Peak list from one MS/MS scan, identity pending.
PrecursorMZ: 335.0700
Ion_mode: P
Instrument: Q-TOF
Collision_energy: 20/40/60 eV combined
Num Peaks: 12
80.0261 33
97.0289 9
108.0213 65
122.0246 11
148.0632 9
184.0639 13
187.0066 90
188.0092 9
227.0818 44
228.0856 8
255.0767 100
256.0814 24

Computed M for [M+H]+: 335.0700 - 1.0073 = 334.0627
We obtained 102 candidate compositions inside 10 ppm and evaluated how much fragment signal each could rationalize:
C15H14N2O5S +1.1 ppm, 100%
C14H12FN4O3P -1.1 ppm, 98%
C10H17F3N2O3S2 -1.6 ppm, 98%
C8H11F5N6OS -2.4 ppm, 100%
C9H12F5N4O2P +2.8 ppm, 100%
Rather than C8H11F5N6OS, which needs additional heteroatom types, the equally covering C15H14N2O5S is selected (+1.1 ppm, RDBE 10).
Here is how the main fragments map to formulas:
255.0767 C14H11N2O3+, loss of CH4O2S
227.0818 C13H11N2O2+, loss of C2H4O3S
148.0632 C8H8N2O+, loss of C7H7O4S
80.0261 C5H4O+, loss of C10H11N2O4S
Cleavage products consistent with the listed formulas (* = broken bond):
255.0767 *Cc1ccc(-c2nc(-c3ccc(OC)cc3)no2)o1
227.0818 *Cc1ccc(-c2nc(-c3ccc(*)cc3)no2)o1
80.0261 *Cc1ccc(*)o1
Everything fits CS(=O)(=O)Cc1ccc(-c2nc(-c3ccc(OC)cc3)no2)o1, a C15H14N2O5S molecule.
